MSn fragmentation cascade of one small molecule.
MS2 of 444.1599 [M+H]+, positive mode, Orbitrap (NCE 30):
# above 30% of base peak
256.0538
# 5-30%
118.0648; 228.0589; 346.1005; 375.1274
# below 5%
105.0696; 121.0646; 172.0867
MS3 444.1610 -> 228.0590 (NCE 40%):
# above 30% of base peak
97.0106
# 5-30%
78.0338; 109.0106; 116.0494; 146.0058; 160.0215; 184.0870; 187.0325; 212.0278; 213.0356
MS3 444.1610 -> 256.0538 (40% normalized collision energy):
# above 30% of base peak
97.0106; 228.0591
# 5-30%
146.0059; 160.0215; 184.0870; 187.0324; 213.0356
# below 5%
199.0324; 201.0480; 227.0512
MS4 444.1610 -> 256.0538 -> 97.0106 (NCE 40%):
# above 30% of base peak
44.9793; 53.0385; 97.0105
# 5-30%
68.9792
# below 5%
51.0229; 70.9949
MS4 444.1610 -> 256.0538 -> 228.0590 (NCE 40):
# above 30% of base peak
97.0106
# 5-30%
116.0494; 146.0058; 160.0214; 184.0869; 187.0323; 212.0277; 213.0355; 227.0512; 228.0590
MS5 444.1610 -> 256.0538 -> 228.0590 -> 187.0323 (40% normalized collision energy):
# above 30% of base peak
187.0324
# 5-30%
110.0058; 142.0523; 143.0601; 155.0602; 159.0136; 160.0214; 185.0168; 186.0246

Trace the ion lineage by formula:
C23H22N7OS+ -(C11H12N4O)-> C12H10N3S+
C23H22N7OS+ -(C10H12N4)-> C13H10N3OS+ -(CO)-> C12H10N3S+ -(C2H3N)-> C10H7N2S+
FORMULA	C23H21N7OS
SMILES	Cc1nn(C)c2nc(-c3cccs3)cc(C(=O)NCc3ccccc3Cn3cncn3)c12
